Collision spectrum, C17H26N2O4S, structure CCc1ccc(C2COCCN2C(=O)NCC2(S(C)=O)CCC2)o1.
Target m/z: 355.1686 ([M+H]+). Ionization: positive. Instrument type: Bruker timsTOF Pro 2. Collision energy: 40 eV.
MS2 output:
+++ (> 30 %): 86.0609 [C4H8NO+],153.1032 [C8H13N2O+]
++ (5–30 %): 72.0453 [C3H6NO+],84.0817 [C5H10N+],121.0657 [C8H9O+],139.0751 [C8H11O2+],148.0800 [C6H14NOS+],182.1178 [C10H16NO2+]
